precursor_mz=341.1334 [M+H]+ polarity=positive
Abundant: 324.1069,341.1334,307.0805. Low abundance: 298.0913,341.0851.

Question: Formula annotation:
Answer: C14H15F3N6O
Question: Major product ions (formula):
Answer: 324.1069 C14H13F3N5O+, 307.0805 C14H10F3N4O+
Question: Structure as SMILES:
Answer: NCCNc1ncc(C(N)=O)c(Nc2cccc(C(F)(F)F)c2)n1
Question: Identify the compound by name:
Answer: Syk Inhibitor II
Question: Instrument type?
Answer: Orbitrap ID-X
Question: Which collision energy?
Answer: NCE 20%
